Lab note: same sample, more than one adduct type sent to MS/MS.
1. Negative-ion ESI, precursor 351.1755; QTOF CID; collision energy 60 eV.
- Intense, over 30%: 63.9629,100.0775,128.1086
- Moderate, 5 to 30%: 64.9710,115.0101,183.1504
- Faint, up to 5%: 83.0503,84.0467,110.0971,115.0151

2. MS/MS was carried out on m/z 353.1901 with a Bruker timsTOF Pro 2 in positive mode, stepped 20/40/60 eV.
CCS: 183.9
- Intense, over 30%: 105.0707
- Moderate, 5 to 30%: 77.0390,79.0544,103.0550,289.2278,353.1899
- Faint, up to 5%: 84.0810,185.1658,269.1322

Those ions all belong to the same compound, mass 352.1828 from 351.1755 as [M-H]-; 352.1828 from 353.1901 as [M+H]+.
FORMULA	C18H28N2O3S
FRAGMENTS	from the [M-H]- precursor, 128.1086 C7H14NO-; 115.0101 C4H5NOS-; 100.0775 C5H10NO-; 64.9710 HO2S-; 63.9629 O2S-
SMILES	Cc1ccccc1CS(=O)(=O)NC1CCN(C(=O)CC(C)C)CC1
